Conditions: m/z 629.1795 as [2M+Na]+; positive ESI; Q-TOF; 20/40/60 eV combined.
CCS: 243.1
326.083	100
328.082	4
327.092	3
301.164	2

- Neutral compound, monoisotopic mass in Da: 303.0941
- Anyone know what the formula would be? C13H18FNO4S
